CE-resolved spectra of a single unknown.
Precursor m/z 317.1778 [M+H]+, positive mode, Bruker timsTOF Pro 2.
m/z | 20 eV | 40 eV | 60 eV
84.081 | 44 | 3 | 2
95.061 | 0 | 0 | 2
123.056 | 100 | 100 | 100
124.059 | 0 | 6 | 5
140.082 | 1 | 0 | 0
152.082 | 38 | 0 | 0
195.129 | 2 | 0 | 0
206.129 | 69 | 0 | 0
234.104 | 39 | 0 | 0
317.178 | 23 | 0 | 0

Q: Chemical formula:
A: C17H21FN4O
Q: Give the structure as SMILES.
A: Cc1[nH]nc(C(=O)N2CCC(Nc3ccc(F)cc3)CC2)c1C
